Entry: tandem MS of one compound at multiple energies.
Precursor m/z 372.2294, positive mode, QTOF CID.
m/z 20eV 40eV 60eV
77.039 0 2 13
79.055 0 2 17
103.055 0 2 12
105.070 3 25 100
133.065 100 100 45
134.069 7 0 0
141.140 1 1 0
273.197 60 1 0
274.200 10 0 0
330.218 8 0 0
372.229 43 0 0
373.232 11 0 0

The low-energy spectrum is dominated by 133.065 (C9H9O+), the high-energy spectrum by 105.070 (C8H9+).
ADDUCT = [M+H]+
FORMULA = C21H29N3O3
SMILES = CC(=O)NCC(=O)N1CCCC2CN(C(=O)c3cccc(C)c3C)CCC21
